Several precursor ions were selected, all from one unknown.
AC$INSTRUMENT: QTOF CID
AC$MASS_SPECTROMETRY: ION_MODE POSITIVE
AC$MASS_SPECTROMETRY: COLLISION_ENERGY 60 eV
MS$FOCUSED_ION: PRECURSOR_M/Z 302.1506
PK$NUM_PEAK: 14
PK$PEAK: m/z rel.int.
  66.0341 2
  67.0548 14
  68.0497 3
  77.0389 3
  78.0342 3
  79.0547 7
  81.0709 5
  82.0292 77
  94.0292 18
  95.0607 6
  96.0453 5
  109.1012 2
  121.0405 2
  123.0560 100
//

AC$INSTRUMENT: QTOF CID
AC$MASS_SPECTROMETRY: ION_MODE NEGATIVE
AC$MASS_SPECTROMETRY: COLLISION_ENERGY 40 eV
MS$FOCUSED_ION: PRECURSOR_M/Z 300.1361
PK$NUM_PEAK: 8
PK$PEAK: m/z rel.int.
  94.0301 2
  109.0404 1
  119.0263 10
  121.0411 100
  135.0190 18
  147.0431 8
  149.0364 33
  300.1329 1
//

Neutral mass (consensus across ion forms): 301.1433 from 302.1506 as [M+H]+; 301.1434 from 300.1361 as [M-H]-
FORMULA	C16H19N3O3
FRAGMENTS	from the [M+H]+ precursor, 123.0560 C6H7N2O+, 94.0292 C5H4NO+, 82.0292 C4H4NO+, 79.0547 C6H7+, 67.0548 C5H7+
SMILES	O=C(Cn1c(=O)oc2cccnc21)NCCC1=CCCCC1
